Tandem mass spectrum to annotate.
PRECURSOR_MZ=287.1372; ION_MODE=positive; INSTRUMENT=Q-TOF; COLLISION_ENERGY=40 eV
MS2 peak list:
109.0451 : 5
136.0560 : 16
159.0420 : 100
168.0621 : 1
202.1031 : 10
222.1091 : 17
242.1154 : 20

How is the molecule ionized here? [M+H]+. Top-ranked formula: C14H17F3N2O. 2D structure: C1CCC(NCc2ccccc2C(F)(F)F)(C(N)=O)C1.
